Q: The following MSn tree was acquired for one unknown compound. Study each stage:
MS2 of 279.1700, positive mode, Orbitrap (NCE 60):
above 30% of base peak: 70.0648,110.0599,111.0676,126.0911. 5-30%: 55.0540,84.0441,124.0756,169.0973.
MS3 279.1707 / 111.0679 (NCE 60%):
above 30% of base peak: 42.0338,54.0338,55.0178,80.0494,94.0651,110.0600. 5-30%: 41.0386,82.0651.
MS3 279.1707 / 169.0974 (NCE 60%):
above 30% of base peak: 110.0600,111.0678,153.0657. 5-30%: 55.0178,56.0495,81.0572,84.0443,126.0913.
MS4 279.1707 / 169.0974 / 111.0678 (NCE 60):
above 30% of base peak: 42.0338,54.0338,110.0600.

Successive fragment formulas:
C15H23N2O3+, minus C9H14NO2 gives C6H9NO+
C15H23N2O3+, minus C7H10O gives C8H13N2O2+, minus C2H4NO gives C6H9NO+
1. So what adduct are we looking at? [M+H]+
2. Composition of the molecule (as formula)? C15H22N2O3
3. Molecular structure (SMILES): Cc1nc(C(C)C)oc1C(=O)NC1CCOC1C1CC1
